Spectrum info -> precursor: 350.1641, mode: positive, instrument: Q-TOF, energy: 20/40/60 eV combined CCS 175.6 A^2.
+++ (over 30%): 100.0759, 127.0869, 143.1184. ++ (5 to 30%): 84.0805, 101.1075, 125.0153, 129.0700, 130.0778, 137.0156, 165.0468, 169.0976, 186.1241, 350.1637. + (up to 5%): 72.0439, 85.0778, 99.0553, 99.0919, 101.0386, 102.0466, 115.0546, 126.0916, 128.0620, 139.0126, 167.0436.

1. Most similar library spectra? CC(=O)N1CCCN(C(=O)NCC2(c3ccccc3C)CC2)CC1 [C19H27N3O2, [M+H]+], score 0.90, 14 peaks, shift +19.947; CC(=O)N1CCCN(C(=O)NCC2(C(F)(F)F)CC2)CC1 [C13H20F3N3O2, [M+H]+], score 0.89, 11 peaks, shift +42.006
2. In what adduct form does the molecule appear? [M+H]+
3. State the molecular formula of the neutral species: C18H24ClN3O2
4. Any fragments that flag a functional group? 125.0153 = chlorobenzyl
5. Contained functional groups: amide, urea, benzene ring, aryl chloride
6. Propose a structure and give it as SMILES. CC(=O)N1CCCN(C(=O)NCC2(c3ccc(Cl)cc3)CC2)CC1
